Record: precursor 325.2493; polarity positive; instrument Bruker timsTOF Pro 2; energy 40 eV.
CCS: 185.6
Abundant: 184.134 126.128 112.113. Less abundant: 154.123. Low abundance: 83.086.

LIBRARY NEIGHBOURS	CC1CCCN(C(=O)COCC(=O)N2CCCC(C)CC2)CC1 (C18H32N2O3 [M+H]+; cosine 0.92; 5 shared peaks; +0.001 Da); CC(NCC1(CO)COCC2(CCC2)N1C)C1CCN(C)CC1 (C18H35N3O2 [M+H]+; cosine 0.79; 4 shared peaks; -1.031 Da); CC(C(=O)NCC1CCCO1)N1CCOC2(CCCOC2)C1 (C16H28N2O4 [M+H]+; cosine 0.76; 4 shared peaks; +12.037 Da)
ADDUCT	[M+H]+
NEUTRAL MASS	324.2413
CANDIDATE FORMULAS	C18H32N2O3 (+2.3 ppm), C16H34F2N2S (+2.9 ppm), C13H33ClN6O (+4.9 ppm), C16H29FN6 (-5.4 ppm), C13H30F2N6O (-8.9 ppm); 12 CHNOPSFCl formulas within 10 ppm
FORMULA	C18H32N2O3
SMILES	CC1CC(C)CN(C(=O)COCC(=O)N2CC(C)CC(C)C2)C1
